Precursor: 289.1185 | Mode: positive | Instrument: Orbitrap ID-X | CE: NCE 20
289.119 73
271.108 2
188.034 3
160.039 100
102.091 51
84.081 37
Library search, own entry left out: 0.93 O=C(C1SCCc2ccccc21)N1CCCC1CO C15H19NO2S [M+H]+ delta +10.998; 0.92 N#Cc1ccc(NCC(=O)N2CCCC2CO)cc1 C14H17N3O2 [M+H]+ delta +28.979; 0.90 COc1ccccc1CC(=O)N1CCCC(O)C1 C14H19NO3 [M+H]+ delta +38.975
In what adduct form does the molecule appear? [M+H]+
If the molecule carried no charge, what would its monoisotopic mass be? 288.1110
Elemental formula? C15H16N2O4
What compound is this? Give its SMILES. O=C(CN1C(=O)c2ccccc2C1=O)N1CC(O)(CC)C1
